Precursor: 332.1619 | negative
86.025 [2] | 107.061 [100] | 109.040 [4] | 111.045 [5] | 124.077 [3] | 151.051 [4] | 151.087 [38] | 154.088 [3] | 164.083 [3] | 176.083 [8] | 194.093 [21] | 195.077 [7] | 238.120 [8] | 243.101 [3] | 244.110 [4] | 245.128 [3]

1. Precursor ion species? [M-H]-
2. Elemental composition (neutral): C17H23N3O4
3. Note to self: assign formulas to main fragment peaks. 238.120 C11H16N3O3-; 194.093 C9H12N3O2-; 176.083 C9H10N3O-; 151.087 C8H11N2O-; 107.061 C6H7N2-
4. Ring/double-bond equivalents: 8
5. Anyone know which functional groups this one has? amide, alcohol, furan, pyrazole
6. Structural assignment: Cc1ccc(CN(CCO)C(=O)c2n[nH]c3c2CC(C)OC3C)o1
7. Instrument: Bruker timsTOF Pro 2
8. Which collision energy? 40 eV
9. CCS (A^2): 189.1
